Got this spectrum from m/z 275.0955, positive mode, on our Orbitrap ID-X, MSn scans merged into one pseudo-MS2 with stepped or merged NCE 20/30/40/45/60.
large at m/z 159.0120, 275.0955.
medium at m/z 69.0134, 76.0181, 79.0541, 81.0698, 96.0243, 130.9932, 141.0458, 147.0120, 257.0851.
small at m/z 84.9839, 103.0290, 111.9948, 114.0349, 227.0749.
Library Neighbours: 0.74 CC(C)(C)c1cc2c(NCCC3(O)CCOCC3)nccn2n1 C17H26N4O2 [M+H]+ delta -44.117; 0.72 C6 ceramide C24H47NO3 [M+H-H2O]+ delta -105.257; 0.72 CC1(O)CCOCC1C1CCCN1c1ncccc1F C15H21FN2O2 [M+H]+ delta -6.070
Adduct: [M+H]+
Neutral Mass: 274.0884
Formula: C12H16ClFN2O2
Fragments: 159.0120 C6H5ClFN2+; 147.0120 C5H5ClFN2+; 96.0243 C5H3FN+
Smiles: OC1(CCNc2c(F)cncc2Cl)CCOCC1
